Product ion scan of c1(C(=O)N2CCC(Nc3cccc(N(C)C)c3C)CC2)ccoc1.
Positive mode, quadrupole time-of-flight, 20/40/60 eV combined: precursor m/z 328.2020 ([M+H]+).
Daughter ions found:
# abundant (> 30 %)
95.013 [C5H3O2+], 178.087 [C10H12NO2+], 328.203 [C19H26N3O2+]
# less abundant (5–30 %)
124.040 [C6H6NO2+], 136.100 [C8H12N2+], 151.123 [C9H15N2+], 159.093 [C10H11N2+], 160.100 [C10H12N2+], 163.124 [C10H15N2+], 175.123 [C11H15N2+]
# low abundance (≤ 5 %)
135.092 [C8H11N2+], 173.108 [C11H13N2+]
